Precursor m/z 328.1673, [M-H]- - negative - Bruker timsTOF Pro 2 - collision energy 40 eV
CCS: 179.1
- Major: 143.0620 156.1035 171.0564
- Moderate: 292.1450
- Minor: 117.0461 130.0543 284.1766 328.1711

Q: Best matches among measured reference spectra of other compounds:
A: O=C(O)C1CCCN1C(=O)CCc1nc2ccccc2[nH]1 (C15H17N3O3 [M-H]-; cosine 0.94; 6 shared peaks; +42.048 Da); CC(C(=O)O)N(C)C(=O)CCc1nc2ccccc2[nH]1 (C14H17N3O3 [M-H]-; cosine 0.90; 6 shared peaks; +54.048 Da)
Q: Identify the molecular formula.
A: C18H23N3O3
Q: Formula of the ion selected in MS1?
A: C18H22N3O3-
Q: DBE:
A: 9
Q: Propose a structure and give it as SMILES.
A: O=C(O)CCC1CCCN(C(=O)CCc2nc3ccccc3[nH]2)C1
